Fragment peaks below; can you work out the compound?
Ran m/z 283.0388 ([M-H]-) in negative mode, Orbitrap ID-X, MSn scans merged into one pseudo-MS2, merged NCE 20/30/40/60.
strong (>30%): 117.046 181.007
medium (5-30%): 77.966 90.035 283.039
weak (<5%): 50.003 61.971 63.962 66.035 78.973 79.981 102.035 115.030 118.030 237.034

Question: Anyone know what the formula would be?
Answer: C11H12N2O5S
Question: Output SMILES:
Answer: N#Cc1ccc(S(=O)(=O)NCCC(O)C(=O)O)cc1
Question: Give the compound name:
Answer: (2S)-4-(4-cyanobenzenesulfonamido)-2-hydroxybutanoic acid
